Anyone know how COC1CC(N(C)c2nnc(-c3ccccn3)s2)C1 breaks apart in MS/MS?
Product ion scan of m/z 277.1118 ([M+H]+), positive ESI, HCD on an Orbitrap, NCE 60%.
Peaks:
above 30% of base peak: m/z 55.054 [C4H7+]; 85.064 [C5H9O+]
5-30%: m/z 45.033 [C2H5O+]; 53.038 [C4H5+]; 62.006; 68.049 [C4H6N+]; 96.044 [C5H6NO+]; 105.044
